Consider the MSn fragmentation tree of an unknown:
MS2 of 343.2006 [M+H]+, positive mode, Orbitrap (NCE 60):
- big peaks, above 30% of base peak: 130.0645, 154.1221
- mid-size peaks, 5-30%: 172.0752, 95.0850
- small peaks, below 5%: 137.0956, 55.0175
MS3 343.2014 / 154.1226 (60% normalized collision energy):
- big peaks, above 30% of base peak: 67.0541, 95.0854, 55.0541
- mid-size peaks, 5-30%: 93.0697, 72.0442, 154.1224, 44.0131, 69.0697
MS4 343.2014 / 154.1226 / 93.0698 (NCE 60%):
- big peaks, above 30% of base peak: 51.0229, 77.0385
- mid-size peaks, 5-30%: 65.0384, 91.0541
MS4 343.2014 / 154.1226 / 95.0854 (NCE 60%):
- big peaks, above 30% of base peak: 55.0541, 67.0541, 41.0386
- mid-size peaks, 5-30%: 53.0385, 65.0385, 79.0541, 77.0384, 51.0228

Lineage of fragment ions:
C20H27N2O3+, minus C11H11NO2 gives C9H16NO+, minus C2H7NO gives C7H9+
C20H27N2O3+, minus C11H11NO2 gives C9H16NO+, minus C2H5NO gives C7H11+
{"formula": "C20H26N2O3", "smiles": "O=C(O)CC1(CNC(=O)CCc2c[nH]c3ccccc23)CCCCC1"}
